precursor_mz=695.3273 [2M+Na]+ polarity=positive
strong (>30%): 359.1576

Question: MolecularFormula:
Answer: C17H24N2O5
Question: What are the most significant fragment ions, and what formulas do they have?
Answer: 359.1576 C17H24N2NaO5+
Question: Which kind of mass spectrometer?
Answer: Bruker timsTOF Pro 2
Question: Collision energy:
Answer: 60 eV
Question: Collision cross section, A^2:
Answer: 275.6
